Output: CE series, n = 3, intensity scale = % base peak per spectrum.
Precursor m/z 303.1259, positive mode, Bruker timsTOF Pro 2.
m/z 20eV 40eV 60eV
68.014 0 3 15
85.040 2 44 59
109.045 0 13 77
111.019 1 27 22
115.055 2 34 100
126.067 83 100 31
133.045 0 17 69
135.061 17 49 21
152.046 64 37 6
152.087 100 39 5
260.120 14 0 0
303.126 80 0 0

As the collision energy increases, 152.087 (C9H11FN+) gives way to 115.055 (C9H7+) as the dominant ion.
Adduct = [M+H]+
Fragments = 152.087 C9H11FN+, 152.046 C6H6N3O2+, 135.061 C9H8F+, 133.045 C9H6F+, 115.055 C9H7+, 109.045 C7H6F+
Formula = C15H15FN4O2
Smiles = COc1cc(NC(=O)NC2(c3ccccc3F)CC2)ncn1
